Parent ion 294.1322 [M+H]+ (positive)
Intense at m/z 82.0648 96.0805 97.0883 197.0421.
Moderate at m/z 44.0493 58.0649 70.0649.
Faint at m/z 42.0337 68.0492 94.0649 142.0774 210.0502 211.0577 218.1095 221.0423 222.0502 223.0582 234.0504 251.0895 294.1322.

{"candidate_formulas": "C16H20FNOS (-0.1 ppm), C8H16FN7O4 (+0.5 ppm), C19H19NS (+3.8 ppm), C11H15N7O3 (+4.4 ppm), C11H15F4N5 (-4.9 ppm); 13 CHNOPSFCl formulas within 5 ppm", "formula": "C19H19NS", "fragments": "223.0582 C15H11S+; 197.0421 C13H9S+; 97.0883 C6H11N+; 96.0805 C6H10N+; 82.0648 C5H8N+; 70.0649 C4H8N+; 58.0649 C3H8N+; 44.0493 C2H6N+", "rdbe": "11", "groups": "tertiary amine, benzene ring", "name": "pimethixene", "smiles": "c1ccc2c(c1)C(=C1CCN(C)CC1)c1ccccc1S2", "instrument": "Orbitrap ID-X", "collision_energy": "45% (normalized)"}
